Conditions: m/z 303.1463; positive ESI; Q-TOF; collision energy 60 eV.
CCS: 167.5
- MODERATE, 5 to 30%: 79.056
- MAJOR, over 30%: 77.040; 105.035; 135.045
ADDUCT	[M+H]+
FORMULA	C15H18N4O3
SMILES	c1cc(CNCC2CCC(c3ncn[nH]3)O2)c2c(c1)OCO2
NAME	[(1,3-dioxaindan-4-yl)methyl]({[(2R,5S)-5-(1H-1,2,4-triazol-5-yl)oxolan-2-yl]methyl})amine
